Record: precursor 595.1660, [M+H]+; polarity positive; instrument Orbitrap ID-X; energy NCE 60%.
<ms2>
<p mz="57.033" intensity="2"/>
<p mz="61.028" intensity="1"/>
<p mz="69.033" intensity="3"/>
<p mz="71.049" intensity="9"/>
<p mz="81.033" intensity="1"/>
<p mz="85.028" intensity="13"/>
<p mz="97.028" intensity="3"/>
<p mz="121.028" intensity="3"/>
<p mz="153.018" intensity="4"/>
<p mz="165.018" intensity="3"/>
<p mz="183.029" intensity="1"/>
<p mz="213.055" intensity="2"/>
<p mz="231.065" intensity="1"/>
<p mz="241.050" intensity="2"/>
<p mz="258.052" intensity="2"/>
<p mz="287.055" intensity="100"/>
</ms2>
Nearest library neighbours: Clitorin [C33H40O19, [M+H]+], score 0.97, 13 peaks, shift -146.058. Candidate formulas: C27H30O15 (+0.4 ppm), C24H30N6O8S2 (+3.5 ppm), C41H23FN2S (+3.6 ppm); 451 CHNOPSFCl formulas within 5 ppm. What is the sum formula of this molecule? C27H30O15. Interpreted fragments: 287.055 C15H11O6+; 85.028 C4H5O2+; 71.049 C4H7O+. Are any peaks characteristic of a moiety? 153.018 = flavonoid A-ring RDA ion (1,3A+). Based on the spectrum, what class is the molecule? Flavonoids / Flavonoid glycosides. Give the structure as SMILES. CC1OC(OC2C(Oc3cc(O)c4c(=O)c(O)c(-c5ccc(O)cc5)oc4c3)OC(CO)C(O)C2O)C(O)C(O)C1O. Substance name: kaempferol-7-O-hexosyl(1-2)deoxyhexoside. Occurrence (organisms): Camellia sinensis.
